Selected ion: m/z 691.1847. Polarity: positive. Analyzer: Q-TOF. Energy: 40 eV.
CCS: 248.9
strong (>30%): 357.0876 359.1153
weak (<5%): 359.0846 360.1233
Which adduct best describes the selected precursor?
[2M+Na]+
Which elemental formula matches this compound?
C16H18N2O4S
